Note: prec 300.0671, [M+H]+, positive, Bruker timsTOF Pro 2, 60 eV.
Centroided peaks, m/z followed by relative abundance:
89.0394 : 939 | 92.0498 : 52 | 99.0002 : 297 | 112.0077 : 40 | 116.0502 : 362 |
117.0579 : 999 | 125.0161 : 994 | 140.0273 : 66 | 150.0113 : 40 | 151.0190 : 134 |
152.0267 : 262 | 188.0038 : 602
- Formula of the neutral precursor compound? C13H15Cl2N3O
- What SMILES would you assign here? Clc1ccc(C)c(Cl)c1NCc1nc(C(C)C)no1
- Name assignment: 2,6-dichloro-3-methyl-N-{[3-(propan-2-yl)-1,2,4-oxadiazol-5-yl]methyl}aniline
